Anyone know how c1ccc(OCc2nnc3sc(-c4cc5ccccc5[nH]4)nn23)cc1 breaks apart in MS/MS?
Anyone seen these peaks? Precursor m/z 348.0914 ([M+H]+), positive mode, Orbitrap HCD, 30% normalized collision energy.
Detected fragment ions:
254.0498	100	C12H8N5S+
255.0576	91
83.9900	71
156.0555	23
348.0913	17	C18H14N5OS+
157.0635	17
160.0216	15
148.0214	9
142.0526	6
143.0604	5
154.0649	5
193.0431	4
174.0249	3
226.0436	3
207.0463	3
